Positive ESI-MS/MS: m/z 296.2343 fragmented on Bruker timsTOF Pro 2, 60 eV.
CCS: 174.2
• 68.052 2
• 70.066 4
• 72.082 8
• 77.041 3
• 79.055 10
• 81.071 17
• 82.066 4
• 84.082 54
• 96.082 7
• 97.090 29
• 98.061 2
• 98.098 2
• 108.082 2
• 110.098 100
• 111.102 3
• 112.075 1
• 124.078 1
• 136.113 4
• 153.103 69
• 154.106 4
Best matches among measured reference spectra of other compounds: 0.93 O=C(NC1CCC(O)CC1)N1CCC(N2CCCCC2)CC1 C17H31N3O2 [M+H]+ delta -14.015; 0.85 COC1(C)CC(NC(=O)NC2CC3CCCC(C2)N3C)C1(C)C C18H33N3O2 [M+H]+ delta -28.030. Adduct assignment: [M+H]+. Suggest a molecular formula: C16H29N3O2. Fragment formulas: 153.103 C8H13N2O+, 110.098 C7H12N+, 97.090 C6H11N+, 84.082 C5H10N+, 81.071 C6H9+. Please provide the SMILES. C1CN(C(=O)NC2CCC(O)CC2)CCC1N1CCCC1.
